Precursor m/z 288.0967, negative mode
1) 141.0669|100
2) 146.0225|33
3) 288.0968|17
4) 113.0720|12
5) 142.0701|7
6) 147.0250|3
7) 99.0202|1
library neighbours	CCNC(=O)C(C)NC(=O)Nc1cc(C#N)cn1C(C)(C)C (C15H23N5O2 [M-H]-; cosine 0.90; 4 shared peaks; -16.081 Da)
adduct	[M-H]-
neutral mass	289.1038
candidate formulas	C12H14F3N3O2 (+0.6 ppm), C10H19N5OS2 (+3.0 ppm), C9H16ClN7O2 (-4.9 ppm), C11H20N3O2PS (+9.0 ppm), C10H13F6N3 (+9.0 ppm); 29 CHNOPSFCl formulas within 10 ppm
formula	C12H14F3N3O2
fragments	146.0225 C6H3F3N-, 141.0669 C6H9N2O2-, 113.0720 C5H9N2O-
rdbe	6
smiles	CC(C)NC(=O)CNC(=O)c1cccnc1C(F)(F)F
instrument	Bruker timsTOF Pro 2
collision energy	20 eV
ccs	160.7
